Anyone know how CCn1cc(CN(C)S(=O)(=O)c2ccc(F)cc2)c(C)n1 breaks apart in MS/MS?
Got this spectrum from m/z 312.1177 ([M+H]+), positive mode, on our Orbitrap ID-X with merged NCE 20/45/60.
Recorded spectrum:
(312.118, 999) (C14H19FN3O2S+),(202.033, 410) (C8H9FNO2S+),(158.991, 529) (C6H4FO2S+)
(152.118, 68) (C8H14N3+),(124.099, 344) (C7H12N2+),(123.091, 245) (C7H11N2+)
(123.035, 269),(113.039, 126),(109.076, 113) (C6H9N2+)
(95.060, 271) (C5H7N2+),(83.073, 44),(82.065, 86)
(79.021, 35),(69.057, 118),(68.049, 135)
(57.070, 21)
